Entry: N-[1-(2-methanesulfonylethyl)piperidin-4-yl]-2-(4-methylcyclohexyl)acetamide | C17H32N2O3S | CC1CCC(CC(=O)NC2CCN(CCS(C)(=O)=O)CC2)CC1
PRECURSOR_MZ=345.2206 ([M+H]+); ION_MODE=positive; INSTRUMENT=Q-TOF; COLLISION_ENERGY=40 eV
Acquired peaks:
69.070 4 C5H9+
83.073 3 C5H9N+
93.070 6 C7H9+
95.086 3 C7H11+
96.081 9 C6H10N+
110.097 10 C7H12N+
111.104 23 C7H13N+
111.117 12 C8H15+
113.107 2 C6H13N2+
121.101 5 C9H13+
126.091 3 C7H12NO+
136.043 45 C4H10NO2S+
139.112 2 C9H15O+
162.059 4 C6H12NO2S+
188.074 2 C8H14NO2S+
190.090 100 C8H16NO2S+
207.117 26
222.186 9 C14H24NO+
251.213 3 C15H27N2O+
345.220 7 C17H33N2O3S+
